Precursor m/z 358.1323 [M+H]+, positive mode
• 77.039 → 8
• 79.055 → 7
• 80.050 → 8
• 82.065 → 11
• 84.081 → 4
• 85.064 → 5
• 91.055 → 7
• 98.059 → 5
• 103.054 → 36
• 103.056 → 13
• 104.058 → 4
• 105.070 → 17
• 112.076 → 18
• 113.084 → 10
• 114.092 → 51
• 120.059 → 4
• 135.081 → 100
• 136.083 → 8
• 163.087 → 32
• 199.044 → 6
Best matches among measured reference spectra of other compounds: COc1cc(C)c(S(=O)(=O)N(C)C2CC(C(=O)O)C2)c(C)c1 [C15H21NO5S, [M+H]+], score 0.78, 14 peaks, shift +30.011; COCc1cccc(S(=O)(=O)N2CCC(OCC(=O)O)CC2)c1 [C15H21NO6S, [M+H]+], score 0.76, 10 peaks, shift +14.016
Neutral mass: 357.1246
Anyone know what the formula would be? C16H23NO6S
Major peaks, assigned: 135.081 C9H11O+; 114.092 C6H12NO+; 103.054 C8H7+
Structure, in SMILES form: COCCc1ccc(S(=O)(=O)N2CCCC2(COC)C(=O)O)cc1
Compound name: 1-[4-(2-methoxyethyl)benzenesulfonyl]-2-(methoxymethyl)pyrrolidine-2-carboxylic acid
Instrument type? Bruker timsTOF Pro 2
Which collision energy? 40 eV
CCS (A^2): 174.7
